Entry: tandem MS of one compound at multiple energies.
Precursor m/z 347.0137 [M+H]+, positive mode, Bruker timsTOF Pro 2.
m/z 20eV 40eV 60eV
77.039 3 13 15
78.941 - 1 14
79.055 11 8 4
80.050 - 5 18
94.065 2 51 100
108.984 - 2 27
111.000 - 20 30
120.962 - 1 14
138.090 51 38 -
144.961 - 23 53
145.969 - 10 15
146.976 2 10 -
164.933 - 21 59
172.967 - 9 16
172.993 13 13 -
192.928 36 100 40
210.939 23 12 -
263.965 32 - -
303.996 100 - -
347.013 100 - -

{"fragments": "210.939 C6H5Cl2O2S+, 192.928 C6H3Cl2OS+, 164.933 C5H3Cl2S+, 145.969 C6H4Cl2+, 144.961 C6H3Cl2+, 111.000 C6H4Cl+, 108.984 C6H2Cl+, 77.039 C6H5+", "formula": "C12H12Cl2N4O2S", "smiles": "CC(c1nnnn1C1CC1)S(=O)(=O)c1ccc(Cl)c(Cl)c1", "name": "1-cyclopropyl-5-[1-(3,4-dichlorobenzenesulfonyl)ethyl]-1H-1,2,3,4-tetrazole"}
